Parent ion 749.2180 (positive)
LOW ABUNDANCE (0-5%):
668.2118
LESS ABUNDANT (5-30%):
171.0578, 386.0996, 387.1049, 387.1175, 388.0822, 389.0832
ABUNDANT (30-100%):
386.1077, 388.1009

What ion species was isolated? [2M+Na]+. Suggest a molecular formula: C18H19ClFN3O2. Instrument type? Bruker timsTOF Pro 2. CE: 60 eV. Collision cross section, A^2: 265.4.
